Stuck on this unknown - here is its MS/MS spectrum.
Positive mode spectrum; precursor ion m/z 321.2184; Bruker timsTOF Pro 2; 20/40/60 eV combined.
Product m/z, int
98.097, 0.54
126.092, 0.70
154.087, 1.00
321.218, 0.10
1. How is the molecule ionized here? [M+H]+
2. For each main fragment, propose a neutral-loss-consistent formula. 154.087 C8H12NO2+, 126.092 C7H12NO+, 98.097 C6H12N+
3. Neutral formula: C18H28N2O3
4. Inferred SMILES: C1CCCN(CC(=O)N2CC3(CCOCC3)C2C2CC2)C(=O)C1
5. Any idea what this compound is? 1-(2-{1-cyclopropyl-7-oxa-2-azaspiro[3.5]nonan-2-yl}-2-oxoethyl)azepan-2-one
